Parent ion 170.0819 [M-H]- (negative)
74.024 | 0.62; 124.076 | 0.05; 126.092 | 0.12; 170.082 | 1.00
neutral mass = 171.0895
candidate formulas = C8H13NO3 (-2.1 ppm)
formula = C8H13NO3
fragments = 126.092 C7H12NO-, 124.076 C7H10NO-, 74.024 C2H4NO2-
diagnostic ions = 74.024 = glycinate
smiles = O=C(O)CNC(=O)C1CCCC1
name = 2-(cyclopentylformamido)acetic acid
instrument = Orbitrap ID-X
collision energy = merged NCE 20/30/60
